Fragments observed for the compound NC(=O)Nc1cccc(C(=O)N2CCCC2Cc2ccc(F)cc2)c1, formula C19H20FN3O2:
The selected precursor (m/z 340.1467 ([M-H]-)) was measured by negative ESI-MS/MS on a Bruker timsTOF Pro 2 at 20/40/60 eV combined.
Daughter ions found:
117.045 3 C7H5N2-
135.055 4
135.058 3
147.055 5 C8H7N2O-
202.064 4 C10H8N3O2-
254.019 2
254.027 2
276.127 3 C18H16N2O-
277.135 63
295.048 7
297.142 98 C18H18FN2O-
340.146 100 C19H19FN3O2-
